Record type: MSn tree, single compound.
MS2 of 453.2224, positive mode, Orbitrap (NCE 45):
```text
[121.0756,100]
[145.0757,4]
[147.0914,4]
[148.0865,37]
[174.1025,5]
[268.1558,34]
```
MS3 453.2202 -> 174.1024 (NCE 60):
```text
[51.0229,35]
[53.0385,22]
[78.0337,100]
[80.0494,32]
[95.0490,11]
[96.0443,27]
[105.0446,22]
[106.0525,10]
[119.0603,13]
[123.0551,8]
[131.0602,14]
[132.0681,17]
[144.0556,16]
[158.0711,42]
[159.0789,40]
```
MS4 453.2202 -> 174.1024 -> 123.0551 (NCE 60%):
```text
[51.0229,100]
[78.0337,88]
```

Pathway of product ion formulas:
C24H27F2N6O+ -(C14H15F2N3O)-> C10H12N3+
Adduct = [M+H]+
Formula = C24H26F2N6O
Smiles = CC(NC(=O)CCc1ccc(F)c(F)c1)c1cncc(N2CCN(c3ccccn3)CC2)n1
